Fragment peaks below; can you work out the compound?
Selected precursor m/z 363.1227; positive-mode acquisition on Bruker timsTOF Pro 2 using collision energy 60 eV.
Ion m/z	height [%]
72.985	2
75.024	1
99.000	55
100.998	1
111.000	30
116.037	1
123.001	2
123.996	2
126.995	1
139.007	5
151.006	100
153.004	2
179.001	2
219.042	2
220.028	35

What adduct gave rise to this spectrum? [M+H]+. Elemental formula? C17H19ClN4O3. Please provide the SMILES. Cc1nc(C(=O)N(CC(C)C(=O)O)C2CC2)nn1-c1ccc(Cl)cc1.
